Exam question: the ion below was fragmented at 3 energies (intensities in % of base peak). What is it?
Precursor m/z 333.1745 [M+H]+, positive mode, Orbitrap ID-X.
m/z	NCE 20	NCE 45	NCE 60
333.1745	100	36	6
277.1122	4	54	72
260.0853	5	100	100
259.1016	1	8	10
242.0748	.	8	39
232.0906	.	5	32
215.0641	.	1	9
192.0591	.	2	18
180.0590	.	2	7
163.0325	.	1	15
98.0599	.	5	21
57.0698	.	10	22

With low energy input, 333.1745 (C17H25N4OS+) is the prominent product ion; with high energy input, 260.0853 (C13H14N3OS+) is.
What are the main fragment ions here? 277.1122 C13H17N4OS+; 260.0853 C13H14N3OS+; 242.0748 C13H12N3S+; 232.0906 C12H14N3S+; 192.0591 C9H10N3S+; 163.0325 C8H7N2S+; 98.0599 C5H8NO+; 57.0698 C4H9+. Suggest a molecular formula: C17H24N4OS. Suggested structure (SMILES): CCc1cc2c(N3CCC(C(=O)NC(C)(C)C)C3)ncnc2s1.
